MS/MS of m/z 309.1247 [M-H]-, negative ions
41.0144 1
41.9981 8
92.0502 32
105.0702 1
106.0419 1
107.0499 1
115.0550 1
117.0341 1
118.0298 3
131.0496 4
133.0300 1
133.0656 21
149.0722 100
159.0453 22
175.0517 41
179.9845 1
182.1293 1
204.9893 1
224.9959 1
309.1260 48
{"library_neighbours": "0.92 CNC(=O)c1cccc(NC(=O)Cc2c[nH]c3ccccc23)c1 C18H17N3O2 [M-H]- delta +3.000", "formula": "C18H18N2O3", "smiles": "CNC(=O)c1cccc(NC(=O)C2CCOc3ccccc32)c1", "instrument": "Orbitrap ID-X", "collision_energy": "merged NCE 20/30/45/60"}
